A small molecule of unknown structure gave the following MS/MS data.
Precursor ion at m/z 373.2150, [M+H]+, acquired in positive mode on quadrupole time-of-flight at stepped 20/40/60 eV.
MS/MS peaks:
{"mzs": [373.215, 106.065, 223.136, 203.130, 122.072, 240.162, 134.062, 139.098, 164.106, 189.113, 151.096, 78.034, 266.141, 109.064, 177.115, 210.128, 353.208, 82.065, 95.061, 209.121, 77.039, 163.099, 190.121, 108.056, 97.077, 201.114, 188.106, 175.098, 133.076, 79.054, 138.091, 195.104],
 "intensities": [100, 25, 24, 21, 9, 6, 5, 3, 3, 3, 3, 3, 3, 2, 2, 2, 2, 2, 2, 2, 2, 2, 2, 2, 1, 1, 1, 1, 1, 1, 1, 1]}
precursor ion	C19H26FN6O+
fragments	240.162 C11H19FN5+, 223.136 C11H16FN4+, 189.113 C10H13N4+, 151.096 C7H11N4+, 139.098 C6H11N4+, 134.062 C8H8NO+, 122.072 C6H8N3+, 106.065 C7H8N+
formula	C19H25FN6O
smiles	CC(C(=O)NCC1CC(F)CN1c1ccnc(N(C)C)n1)c1cccnc1
name	N-{[(2S,4S)-1-[2-(dimethylamino)pyrimidin-4-yl]-4-fluoropyrrolidin-2-yl]methyl}-2-(pyridin-3-yl)propanamide
